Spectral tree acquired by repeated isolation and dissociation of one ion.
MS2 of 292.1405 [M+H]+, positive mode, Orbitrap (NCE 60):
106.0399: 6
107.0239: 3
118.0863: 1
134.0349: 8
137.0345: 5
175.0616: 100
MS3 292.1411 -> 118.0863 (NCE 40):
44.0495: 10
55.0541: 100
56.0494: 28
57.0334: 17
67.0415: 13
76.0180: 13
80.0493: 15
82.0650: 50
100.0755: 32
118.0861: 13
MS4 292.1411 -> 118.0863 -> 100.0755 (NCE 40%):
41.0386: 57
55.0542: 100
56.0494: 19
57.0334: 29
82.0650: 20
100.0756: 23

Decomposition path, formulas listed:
C13H18N5O3+ -(C8H6N4O)-> C5H12NO2+ -(H2O)-> C5H10NO+
What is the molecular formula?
C13H17N5O3
Molecular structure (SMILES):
Cc1nc2ccc(NC(=O)N3CC(O)CC3CO)cn2n1
